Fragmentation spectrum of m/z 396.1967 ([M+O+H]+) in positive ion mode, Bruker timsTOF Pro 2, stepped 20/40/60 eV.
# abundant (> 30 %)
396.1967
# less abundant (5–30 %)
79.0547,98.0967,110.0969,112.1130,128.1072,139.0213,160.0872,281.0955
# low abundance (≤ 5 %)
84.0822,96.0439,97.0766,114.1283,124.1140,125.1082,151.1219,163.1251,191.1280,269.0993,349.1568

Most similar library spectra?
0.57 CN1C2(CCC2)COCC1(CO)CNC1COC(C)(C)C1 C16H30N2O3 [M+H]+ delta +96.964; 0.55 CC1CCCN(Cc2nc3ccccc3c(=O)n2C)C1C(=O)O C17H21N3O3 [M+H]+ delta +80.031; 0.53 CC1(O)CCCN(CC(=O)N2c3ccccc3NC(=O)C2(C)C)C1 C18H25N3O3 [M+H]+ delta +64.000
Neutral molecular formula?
C19H29N3O3S
Major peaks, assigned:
139.0213 C7H7OS+; 110.0969 C7H12N+; 98.0967 C6H12N+
Enter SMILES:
CN1CCCCC1CN1CCN(S(=O)(=O)c2cccc3c2OCC3)CC1
